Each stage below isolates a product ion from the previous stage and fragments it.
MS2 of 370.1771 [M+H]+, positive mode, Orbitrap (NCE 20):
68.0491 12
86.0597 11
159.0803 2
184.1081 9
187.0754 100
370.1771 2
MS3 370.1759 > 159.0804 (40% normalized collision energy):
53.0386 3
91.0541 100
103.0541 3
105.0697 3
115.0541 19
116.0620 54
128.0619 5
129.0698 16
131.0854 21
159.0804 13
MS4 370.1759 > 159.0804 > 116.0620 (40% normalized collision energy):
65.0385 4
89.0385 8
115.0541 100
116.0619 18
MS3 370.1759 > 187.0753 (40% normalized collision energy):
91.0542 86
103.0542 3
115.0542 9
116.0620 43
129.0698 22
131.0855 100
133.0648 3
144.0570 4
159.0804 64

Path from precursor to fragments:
C20H24N3O4+ -(C9H13N3O3)-> C11H11O+ -(C2H3O)-> C9H8+
C20H24N3O4+ -(C8H13N3O2)-> C12H11O2+
- Suggest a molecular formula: C20H23N3O4
- What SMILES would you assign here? CCc1nnc(C2CC(O)CN2C(=O)Cc2coc3cc(C)c(C)cc23)o1
